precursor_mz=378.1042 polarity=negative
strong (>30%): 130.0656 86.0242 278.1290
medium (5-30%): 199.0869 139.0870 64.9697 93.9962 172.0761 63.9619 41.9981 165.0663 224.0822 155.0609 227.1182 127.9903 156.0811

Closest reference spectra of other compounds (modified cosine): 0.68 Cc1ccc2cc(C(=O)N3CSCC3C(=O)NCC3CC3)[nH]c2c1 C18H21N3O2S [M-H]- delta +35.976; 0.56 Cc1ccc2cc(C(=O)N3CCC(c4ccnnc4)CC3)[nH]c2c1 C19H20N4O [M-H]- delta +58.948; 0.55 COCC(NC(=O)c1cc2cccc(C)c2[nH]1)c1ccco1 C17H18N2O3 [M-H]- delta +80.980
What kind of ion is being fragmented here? [M+Cl]-
What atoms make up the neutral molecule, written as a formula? C18H21N3O2S
Which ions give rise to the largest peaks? 278.1290 C17H16N3O-, 199.0869 C12H11N2O-, 172.0761 C11H10NO-, 139.0870 C7H11N2O-, 130.0656 C9H8N-
SMILES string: Cc1cccc2cc(C(=O)N3CSCC3C(=O)NCC3CC3)[nH]c12
Instrument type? Orbitrap ID-X
Energy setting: NCE 60
